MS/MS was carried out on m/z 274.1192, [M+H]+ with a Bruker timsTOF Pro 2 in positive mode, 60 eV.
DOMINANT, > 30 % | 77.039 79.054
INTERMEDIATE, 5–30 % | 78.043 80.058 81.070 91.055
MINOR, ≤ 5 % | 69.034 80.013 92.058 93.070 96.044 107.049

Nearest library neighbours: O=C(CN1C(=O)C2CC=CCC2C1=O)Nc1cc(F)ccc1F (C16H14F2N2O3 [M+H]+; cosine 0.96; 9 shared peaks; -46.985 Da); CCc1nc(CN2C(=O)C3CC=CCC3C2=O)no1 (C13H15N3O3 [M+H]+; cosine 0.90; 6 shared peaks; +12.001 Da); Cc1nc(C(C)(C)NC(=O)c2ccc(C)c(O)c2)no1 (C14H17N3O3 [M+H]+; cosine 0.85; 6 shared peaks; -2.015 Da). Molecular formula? C14H15N3O3. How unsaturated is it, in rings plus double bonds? 9. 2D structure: O=C1C2CC=CCC2C(=O)N1Cc1noc(C2CC2)n1.
